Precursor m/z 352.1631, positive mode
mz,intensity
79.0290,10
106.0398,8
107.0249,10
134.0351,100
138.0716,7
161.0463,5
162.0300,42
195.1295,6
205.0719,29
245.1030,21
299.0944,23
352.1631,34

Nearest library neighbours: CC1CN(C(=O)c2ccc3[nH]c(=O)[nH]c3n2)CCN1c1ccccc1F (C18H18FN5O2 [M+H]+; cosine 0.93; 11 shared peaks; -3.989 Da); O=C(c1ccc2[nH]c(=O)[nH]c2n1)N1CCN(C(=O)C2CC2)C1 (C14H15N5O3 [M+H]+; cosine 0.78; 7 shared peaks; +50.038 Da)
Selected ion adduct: [M+Na]+
Possible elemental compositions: C18H23N3O3 (-0.2 ppm), C11H28FN5OS2 (+5.9 ppm), C10H28ClN7OS (-7.8 ppm); 35 CHNOPSFCl formulas within 10 ppm
State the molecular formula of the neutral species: C18H23N3O3
Peak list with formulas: 134.0351 C6H4N3O+, 106.0398 C5H4N3+
Report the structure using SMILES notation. Cc1nn(C)c(C)c1C(=O)NC(C)c1ccc2c(c1)OCCCO2
Which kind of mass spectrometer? Bruker timsTOF Pro 2
Collision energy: 20/40/60 eV combined
Collision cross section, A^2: 190.6
